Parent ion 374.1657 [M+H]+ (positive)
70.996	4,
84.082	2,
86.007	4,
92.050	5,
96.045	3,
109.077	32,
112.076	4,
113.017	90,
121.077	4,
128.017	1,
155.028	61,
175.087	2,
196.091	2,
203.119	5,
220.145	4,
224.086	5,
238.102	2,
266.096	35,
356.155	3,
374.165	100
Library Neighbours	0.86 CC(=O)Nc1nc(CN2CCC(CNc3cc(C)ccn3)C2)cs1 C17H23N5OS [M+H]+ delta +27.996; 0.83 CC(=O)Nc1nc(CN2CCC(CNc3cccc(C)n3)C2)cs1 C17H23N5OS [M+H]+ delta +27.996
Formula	C18H23N5O2S
Groups	amide; tertiary amine; pyridine; piperidine; thiazole
Smiles	CC(=O)Nc1nc(CN2CCCC(C(=O)Nc3cccc(C)n3)C2)cs1
Instrument	Bruker timsTOF Pro 2
Collision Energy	20/40/60 eV combined
Ccs	188.1
